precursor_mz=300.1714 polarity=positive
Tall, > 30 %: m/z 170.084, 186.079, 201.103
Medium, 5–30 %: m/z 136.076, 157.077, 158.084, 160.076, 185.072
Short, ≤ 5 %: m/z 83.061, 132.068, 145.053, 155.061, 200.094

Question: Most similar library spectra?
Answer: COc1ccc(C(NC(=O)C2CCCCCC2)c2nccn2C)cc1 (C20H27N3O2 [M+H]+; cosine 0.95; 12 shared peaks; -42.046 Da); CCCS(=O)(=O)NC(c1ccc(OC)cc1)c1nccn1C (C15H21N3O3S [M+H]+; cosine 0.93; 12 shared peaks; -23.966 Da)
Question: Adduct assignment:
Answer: [M+H]+
Question: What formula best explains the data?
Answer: C17H21N3O2
Question: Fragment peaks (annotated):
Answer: 201.103 C12H13N2O+, 186.079 C11H10N2O+, 185.072 C11H9N2O+, 170.084 C11H10N2+, 160.076 C10H10NO+, 158.084 C10H10N2+, 157.077 C10H9N2+, 136.076 C8H10NO+
Question: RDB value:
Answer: 9
Question: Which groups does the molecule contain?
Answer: amide, methoxy, benzene ring, imidazole
Question: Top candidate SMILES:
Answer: C=CCCC(=O)NC(c1ccc(OC)cc1)c1nccn1C
Question: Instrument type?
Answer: Bruker timsTOF Pro 2
Question: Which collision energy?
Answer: 40 eV
Question: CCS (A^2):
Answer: 172.5
